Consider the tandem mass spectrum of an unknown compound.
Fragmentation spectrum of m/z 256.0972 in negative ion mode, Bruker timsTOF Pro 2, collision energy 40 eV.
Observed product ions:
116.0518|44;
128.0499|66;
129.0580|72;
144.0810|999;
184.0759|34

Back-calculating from [M-H]-, 256.0972 + 1.0073 yields a neutral mass of 257.1045 Da.
My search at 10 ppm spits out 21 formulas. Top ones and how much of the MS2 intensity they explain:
C9H16N5O2P +1.2 ppm, 100%
C13H17F2NS -1.9 ppm, 97%
C15H15NO3 -2.8 ppm, 100%
C8H12FN7O2 +3.2 ppm, 100%
C11H11N7O +7.7 ppm, 100%
Fragments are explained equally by C15H15NO3 and C11H11N7O; identified formula C15H15NO3 (-2.8 ppm, RDBE 9).
Subformula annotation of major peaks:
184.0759 C12H10NO-, loss of C3H4O2
144.0810 C10H10N-, loss of C5H4O3
129.0580 C9H7N-, loss of C6H7O3
128.0499 C9H6N-, loss of C6H8O3
116.0518 C8H6N-, loss of C7H8O3
Substructures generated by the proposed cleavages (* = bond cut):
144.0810 *N1CC2(CC2)c2ccccc21
These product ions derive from O=C(O)C1(C(=O)N2CC3(CC3)c3ccccc32)CC1, molecular formula C15H15NO3.
